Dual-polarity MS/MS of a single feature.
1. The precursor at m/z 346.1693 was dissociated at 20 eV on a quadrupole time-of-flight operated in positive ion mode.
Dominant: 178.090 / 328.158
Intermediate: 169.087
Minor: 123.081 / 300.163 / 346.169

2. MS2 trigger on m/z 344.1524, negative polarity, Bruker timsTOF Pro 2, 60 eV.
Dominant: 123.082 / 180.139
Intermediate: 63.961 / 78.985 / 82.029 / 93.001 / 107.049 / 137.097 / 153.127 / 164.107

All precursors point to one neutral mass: 345.1620 from 346.1693 as [M+H]+; 345.1597 from 344.1524 as [M-H]-.
Neutral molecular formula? C16H27NO5S
Annotated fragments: from the [M+H]+ precursor, 328.158 C16H26NO4S+, 178.090 C7H16NO2S+, 169.087 C9H13O3+
Any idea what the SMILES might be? CC(CS(C)(=O)=O)N(C(=O)CC1(CC(=O)O)CCCC1)C1CC1
Compound: 2-(1-{[cyclopropyl(1-methanesulfonylpropan-2-yl)carbamoyl]methyl}cyclopentyl)acetic acid
